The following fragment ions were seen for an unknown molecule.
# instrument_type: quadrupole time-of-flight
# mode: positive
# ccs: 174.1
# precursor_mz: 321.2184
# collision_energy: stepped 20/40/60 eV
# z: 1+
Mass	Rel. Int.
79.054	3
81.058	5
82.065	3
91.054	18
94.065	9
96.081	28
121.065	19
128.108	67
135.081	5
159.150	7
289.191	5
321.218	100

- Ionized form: [M+H]+
- Composition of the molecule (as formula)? C18H28N2O3
- What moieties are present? amide, methoxy, tertiary amine, benzene ring, pyrrolidine
- Enter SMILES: COc1ccccc1CCC(=O)N(C)CC1CC(OC)CN1C
